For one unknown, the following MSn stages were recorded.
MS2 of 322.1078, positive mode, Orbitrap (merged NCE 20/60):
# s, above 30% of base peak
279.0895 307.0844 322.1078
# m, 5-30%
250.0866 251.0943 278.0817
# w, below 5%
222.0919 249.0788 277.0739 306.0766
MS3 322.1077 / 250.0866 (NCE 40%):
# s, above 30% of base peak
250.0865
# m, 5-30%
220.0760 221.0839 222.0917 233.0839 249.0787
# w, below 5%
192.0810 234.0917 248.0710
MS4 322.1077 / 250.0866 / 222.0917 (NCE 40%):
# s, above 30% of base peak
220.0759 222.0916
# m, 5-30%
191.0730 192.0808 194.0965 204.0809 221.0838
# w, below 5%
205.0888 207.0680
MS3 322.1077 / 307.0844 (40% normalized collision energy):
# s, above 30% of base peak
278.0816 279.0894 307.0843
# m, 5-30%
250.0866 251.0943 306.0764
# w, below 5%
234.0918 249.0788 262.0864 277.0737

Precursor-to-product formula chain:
C19H16NO4+, minus C3H4O2 gives C16H12NO2+, minus CO gives C15H12NO+
C19H16NO4+, minus CH3 gives C18H13NO4+
- Precursor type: [M]+
- Chemical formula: C19H16NO4+
- Class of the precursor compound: Alkaloids and derivatives > Protoberberine alkaloids and derivatives
- Elucidated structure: c1c(OC)c(O)cc2c1-c1cc3ccc4c(c3c[n+]1CC2)OCO4
- Proper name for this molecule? Groenlandicine
